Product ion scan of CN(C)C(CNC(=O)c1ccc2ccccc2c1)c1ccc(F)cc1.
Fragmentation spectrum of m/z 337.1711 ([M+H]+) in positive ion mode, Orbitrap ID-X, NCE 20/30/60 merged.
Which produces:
strong (>30%): 155.0490 [C11H7O+] 292.1133 [C19H15FNO+]
medium (5-30%): 145.0644 155.0603
weak (<5%): 127.0541 [C10H7+] 337.1712 [C21H22FN2O+]
